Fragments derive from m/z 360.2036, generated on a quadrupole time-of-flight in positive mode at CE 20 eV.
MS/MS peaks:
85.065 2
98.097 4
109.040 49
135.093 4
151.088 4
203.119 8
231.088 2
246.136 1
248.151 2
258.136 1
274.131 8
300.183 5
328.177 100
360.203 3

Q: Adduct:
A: [M+H]+
Q: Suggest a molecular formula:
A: C18H25N5O3
Q: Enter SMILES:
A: COC(C(=O)N1CCCCCC1c1noc(-c2cnn(C)c2)n1)C1CC1
